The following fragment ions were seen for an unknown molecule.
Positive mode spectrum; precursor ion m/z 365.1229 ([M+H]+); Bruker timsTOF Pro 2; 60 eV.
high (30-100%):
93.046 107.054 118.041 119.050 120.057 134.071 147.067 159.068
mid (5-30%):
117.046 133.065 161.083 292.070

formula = C17H15F3N4O2
smiles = c1c(OC(F)(F)F)cccc1C1CN(c2ncnc3[nH]ccc23)CCO1
